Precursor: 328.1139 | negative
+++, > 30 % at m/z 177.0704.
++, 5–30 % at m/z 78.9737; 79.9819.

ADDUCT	[M-H]-
FORMULA	C14H20FN3O3S
PRECURSOR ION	C14H19FN3O3S-
SMILES	NS(=O)(=O)CC1CCN(C(=O)NCc2cccc(F)c2)CC1
INSTRUMENT	Bruker timsTOF Pro 2
COLLISION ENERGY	20/40/60 eV combined
CCS	178.7
